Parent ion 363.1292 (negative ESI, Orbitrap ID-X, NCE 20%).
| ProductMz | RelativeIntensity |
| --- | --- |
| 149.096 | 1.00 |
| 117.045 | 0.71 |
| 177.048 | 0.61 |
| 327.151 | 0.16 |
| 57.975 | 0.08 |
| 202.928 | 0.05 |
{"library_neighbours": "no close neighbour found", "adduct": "[M+Cl]-", "candidate_formulas": "C14H24F4N2S (+0.5 ppm), C11H28N4O3S2 (-1.5 ppm), C17H26FO3P (-1.7 ppm), C13H29ClN2O3S (+3.2 ppm), C19H24N2OS (-3.5 ppm); 21 CHNOPSFCl formulas within 5 ppm", "formula": "C19H24N2OS", "smiles": "C(CNC(=S)Nc1ccccc1)Oc1ccc(C(C)(C)C)cc1"}
